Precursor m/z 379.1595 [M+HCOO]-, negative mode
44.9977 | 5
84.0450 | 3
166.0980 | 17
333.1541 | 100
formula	C14H21F3N4O2
neutral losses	CH2O2 (formic acid from the adduct) to 333.1541
smiles	CC(C)C(NC(=O)N1CCOC(c2ccnn2C)C1)C(F)(F)F
instrument	Orbitrap ID-X
collision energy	NCE 15%
